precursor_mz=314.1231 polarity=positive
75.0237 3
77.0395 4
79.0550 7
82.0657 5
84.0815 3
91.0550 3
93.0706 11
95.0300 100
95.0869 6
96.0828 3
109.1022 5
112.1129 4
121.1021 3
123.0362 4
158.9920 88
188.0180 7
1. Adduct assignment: [M+H]+
2. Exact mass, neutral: 313.1148
3. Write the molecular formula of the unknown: C15H20FNO3S
4. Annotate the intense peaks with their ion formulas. 188.0180 C7H7FNO2S+, 158.9920 C6H4FO2S+, 123.0362 C3H9NO2S+, 112.1129 C7H14N+, 109.1022 C8H13+, 95.0869 C7H11+, 95.0300 C6H4F+, 82.0657 C5H8N+
5. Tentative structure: O=S(=O)(c1cccc(F)c1)N1CCC(C2CCCO2)CC1
6. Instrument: Bruker timsTOF Pro 2
7. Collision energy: 40 eV
